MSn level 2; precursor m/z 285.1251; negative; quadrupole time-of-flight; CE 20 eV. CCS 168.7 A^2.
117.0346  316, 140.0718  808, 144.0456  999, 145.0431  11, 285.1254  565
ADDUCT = [M-H]-
NEUTRAL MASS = 286.1317
FORMULA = C16H18N2O3
FRAGMENTS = 144.0456 C9H6NO-; 140.0718 C7H10NO2-
SMILES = CC(CO)(NC(=O)c1ocnc1-c1ccccc1)C1CC1
